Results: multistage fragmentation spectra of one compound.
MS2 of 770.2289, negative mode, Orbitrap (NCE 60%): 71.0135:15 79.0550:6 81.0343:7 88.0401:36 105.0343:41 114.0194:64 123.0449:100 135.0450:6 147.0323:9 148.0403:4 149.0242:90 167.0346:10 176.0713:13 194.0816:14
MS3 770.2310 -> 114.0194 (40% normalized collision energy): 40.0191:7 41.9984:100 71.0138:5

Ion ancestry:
C37H40NO17- -(C33H36O14)-> C4H4NO3-
Question: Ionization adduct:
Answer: [M-H]-
Question: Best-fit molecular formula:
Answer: C37H41NO17
Question: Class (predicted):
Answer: Hydrolyzable tannins
Question: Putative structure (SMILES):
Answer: COc1cc(C)c(C(=O)Oc2cc(C)c(C(=O)Oc3cc(C)c(C(=O)NC(C)C(=O)O)c(O)c3)c(OC3OC(CO)C(O)C(O)C3OC(C)=O)c2)c(OC)c1
Question: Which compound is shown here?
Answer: Amidepsine H
